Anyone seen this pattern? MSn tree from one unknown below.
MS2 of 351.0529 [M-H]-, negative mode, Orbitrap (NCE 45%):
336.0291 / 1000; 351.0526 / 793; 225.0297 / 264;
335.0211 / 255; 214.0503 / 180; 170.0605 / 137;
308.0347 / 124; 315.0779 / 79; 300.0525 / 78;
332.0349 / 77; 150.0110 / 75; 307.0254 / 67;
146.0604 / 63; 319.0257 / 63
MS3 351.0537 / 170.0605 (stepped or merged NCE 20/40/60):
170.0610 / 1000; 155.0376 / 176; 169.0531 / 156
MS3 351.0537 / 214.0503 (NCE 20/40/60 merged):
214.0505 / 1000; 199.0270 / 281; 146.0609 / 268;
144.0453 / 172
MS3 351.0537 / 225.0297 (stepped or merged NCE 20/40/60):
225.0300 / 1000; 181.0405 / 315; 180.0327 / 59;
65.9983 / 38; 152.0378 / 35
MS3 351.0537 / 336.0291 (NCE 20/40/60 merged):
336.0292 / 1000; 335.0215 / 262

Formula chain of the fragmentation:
C19H12ClN2O3-, minus C8H4ClNO2 gives C11H8NO-
C19H12ClN2O3-, minus C7H4ClN gives C12H8NO3-
C19H12ClN2O3-, minus C7H7Cl gives C12H5N2O3-
C19H12ClN2O3-, minus CH3 gives C18H9ClN2O3-
FORMULA	C19H13ClN2O3
SMILES	Cn1c2c(c3cc(O)ccc31)C(=O)C(Nc1ccc(Cl)cc1)=CC2=O
NAME	Antifungal agent 1
